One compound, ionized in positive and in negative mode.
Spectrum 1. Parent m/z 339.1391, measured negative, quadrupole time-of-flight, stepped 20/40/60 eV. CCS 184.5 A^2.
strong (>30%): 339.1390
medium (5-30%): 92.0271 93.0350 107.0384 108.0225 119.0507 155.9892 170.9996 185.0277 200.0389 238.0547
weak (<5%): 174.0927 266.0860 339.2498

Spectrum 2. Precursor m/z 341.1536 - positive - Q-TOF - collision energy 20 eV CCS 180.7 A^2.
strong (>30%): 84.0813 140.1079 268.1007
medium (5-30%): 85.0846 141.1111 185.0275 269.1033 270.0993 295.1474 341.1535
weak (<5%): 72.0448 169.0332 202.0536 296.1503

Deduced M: 340.1464 from 339.1391 as [M-H]-, 340.1463 from 341.1536 as [M+H]+.
formula	C16H24N2O4S
fragments	from the [M-H]- precursor, 238.0547 C11H12NO3S-; 200.0389 C8H10NO3S-; 170.9996 C6H5NO3S-; 119.0507 C8H7O-; 107.0384 C6H5NO-
smiles	CCNC(=O)C1(NS(=O)(=O)c2ccc(OCC)cc2)CCCC1
